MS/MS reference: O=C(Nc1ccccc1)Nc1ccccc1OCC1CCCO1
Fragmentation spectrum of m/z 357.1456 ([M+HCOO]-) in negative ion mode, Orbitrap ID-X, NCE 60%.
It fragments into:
HIGH (over 30%): [92.0499; 108.0449; 107.0371; 44.9977]
MID (5 to 30%): [174.0917]
LOW (up to 5%): [192.1020]
